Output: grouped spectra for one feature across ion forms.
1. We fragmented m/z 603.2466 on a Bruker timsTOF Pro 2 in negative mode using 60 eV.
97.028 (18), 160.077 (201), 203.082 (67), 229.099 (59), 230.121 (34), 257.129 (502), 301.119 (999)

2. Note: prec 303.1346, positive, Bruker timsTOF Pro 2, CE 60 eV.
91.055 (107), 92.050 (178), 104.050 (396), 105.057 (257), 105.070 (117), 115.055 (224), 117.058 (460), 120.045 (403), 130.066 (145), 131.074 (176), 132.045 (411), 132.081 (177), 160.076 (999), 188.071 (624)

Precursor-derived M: 302.1269 from 603.2466 as [2M-H]-, 302.1273 from 303.1346 as [M+H]+.
Question: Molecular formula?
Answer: C16H18N2O4
Question: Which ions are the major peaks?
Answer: from the [M+H]+ precursor, 188.071 C11H10NO2+; 160.076 C10H10NO+; 132.045 C8H6NO+; 120.045 C7H6NO+; 117.058 C8H7N+
Question: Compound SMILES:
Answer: O=C(NC1CC(C(=O)O)C1)c1ccc(N2CCCC2=O)cc1
